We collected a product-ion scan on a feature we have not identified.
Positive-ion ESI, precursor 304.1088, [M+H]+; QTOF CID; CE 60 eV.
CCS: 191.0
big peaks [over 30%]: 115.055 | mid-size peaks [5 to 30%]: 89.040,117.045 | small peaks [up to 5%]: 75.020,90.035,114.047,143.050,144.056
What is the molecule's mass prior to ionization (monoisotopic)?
303.1008
Composition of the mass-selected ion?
C18H14N3O2+
Write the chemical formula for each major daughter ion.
144.056 C8H6N3+; 115.055 C9H7+
Fragment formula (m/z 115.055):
C9H7+
Which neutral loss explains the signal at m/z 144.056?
C10H8O2
Which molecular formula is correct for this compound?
C18H13N3O2
Total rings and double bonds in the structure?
14
Which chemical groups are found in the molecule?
ester, benzene ring, pyridine, pyrazole, alkyne
Structure, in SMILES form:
O=C(OCC#Cc1ccccc1)c1cccc(-n2cccn2)n1
